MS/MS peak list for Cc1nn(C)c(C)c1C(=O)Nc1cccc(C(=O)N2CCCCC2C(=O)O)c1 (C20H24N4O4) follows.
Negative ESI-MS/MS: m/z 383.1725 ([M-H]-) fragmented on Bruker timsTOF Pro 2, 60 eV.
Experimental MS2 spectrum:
dominant: 109.078 [C6H9N2-], 203.119 [C12H15N2O-]
intermediate: 94.054 [C5H6N2-], 107.062 [C6H7N2-], 159.056 [C9H7N2O-], 199.088 [C12H11N2O-], 201.103 [C12H13N2O-], 227.106
Ion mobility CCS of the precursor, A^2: 195.2
